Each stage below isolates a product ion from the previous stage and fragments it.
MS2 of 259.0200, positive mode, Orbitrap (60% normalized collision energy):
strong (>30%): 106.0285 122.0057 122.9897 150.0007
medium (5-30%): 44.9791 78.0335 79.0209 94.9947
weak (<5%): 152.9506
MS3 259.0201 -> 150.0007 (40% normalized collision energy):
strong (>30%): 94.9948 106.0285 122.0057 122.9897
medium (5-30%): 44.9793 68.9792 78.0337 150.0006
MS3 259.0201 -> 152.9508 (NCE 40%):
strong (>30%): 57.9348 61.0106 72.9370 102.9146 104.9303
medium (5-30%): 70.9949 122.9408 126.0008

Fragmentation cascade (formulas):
C9H11N2O3S2+ -(C2H7NO2S)-> C7H4NOS+
What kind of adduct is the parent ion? [M+H]+. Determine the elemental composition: C9H10N2O3S2. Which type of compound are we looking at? Organoheterocyclic compounds > Benzothiazoles. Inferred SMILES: CCOc1ccc2nc(S(N)(=O)=O)sc2c1. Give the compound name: ethoxzolamide.
